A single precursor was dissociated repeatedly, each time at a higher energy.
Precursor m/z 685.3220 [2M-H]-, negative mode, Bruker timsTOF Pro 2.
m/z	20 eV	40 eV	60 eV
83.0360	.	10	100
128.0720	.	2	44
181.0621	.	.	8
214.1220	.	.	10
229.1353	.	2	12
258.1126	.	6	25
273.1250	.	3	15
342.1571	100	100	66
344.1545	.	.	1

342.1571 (C17H20N5O3-) rules the low-energy spectrum, and 83.0360 (C2H3N4-) rules the high-energy one.
{"fragments": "342.1571 C17H20N5O3-, 258.1126 C15H16NO3-, 214.1220 C14H16NO-, 128.0720 C6H10NO2-, 83.0360 C2H3N4-", "formula": "C17H21N5O3", "smiles": "Cc1nnnn1C(Cc1ccccc1)C(=O)N1CCCC(C(=O)O)C1"}
